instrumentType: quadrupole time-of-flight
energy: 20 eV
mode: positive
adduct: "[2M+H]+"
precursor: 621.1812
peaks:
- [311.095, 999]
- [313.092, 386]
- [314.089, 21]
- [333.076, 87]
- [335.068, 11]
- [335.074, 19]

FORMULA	C18H15ClN2O
PRECURSOR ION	C36H31Cl2N4O2+
